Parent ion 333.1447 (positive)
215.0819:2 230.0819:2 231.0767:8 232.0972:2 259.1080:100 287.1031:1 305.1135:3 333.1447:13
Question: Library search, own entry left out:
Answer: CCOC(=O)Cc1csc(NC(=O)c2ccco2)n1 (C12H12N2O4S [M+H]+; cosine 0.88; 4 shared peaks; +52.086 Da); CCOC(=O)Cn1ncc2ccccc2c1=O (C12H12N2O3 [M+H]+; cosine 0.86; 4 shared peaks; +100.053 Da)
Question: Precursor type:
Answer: [M+H]+
Question: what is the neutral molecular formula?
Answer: C17H20N2O5
Question: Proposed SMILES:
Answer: O1CCOC12CCn1c2cc(C(CC)C(=O)OCC)c(C#N)c1=O
Question: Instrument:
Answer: Orbitrap ID-X
Question: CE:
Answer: NCE 30%
